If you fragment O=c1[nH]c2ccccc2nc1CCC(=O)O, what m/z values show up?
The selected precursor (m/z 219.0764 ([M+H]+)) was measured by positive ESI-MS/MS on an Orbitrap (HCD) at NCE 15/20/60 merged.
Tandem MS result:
92.0491/12%;129.0443/4% C8H5N2+;145.0756/31% C9H9N2+;155.0599/34% C10H7N2+;173.0708/50% C10H9N2O+;201.0657/100% C11H9N2O2+;219.0764/9% C11H11N2O3+
